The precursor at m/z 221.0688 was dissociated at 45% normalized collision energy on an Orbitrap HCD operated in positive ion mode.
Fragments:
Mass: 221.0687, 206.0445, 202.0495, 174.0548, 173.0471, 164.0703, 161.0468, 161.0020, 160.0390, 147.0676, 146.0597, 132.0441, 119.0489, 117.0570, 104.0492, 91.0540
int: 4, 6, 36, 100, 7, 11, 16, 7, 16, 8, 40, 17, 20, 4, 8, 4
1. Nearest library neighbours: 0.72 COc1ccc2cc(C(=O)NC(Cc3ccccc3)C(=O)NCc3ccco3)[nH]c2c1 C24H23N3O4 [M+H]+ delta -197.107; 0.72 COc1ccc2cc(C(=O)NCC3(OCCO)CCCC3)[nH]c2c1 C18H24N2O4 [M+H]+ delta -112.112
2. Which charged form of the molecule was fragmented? [M]+
3. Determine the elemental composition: C11H11NO4
4. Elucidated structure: COc1cc(OC)c2[nH]c(C(=O)O)cc2c1
5. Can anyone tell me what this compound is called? 5,7-dimethoxy-1H-indole-2-carboxylic Acid
